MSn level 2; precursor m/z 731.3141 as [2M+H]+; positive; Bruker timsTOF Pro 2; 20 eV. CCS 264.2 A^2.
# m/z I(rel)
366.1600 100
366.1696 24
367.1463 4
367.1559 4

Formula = C21H20FN3O2
Rdbe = 13
